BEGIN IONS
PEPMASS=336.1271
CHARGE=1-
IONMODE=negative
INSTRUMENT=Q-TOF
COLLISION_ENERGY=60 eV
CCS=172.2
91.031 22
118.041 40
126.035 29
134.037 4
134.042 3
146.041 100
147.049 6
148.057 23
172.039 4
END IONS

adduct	[M-H]-
candidate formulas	C12H21ClF5N3 (-0.1 ppm), C18H16FN5O (+1.4 ppm), C17H21ClFN3O (-4.0 ppm); 50 CHNOPSFCl formulas within 10 ppm
formula	C18H16FN5O
fragments	148.057 C9H7FN-, 147.049 C9H6FN-, 146.041 C9H5FN-, 126.035 C9H4N-, 118.041 C6H4N3-
rdbe	13
smiles	CC(NC(=O)Cc1c[nH]c2cc(F)ccc12)c1nnc2ccccn12
